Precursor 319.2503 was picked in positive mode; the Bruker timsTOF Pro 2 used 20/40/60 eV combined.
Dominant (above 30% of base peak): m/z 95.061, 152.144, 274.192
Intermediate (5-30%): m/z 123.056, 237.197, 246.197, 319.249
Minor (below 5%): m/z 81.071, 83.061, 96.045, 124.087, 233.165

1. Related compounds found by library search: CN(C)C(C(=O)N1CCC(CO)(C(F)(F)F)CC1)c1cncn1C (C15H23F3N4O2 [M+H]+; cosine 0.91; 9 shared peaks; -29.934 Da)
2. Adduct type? [M+H]+
3. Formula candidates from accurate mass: C15H31FN4O2 (-0.3 ppm), C16H35N2O2P (-1.9 ppm), C18H30N4O (+3.3 ppm), C17H34O5 (+7.5 ppm); 8 CHNOPSFCl formulas within 10 ppm
4. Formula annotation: C18H30N4O
5. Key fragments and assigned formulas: 274.192 C16H24N3O+, 152.144 C10H18N+, 95.061 C5H7N2+
6. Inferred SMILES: CN(C)C(C(=O)N1CCC(C2CCCC2)CC1)c1cncn1C
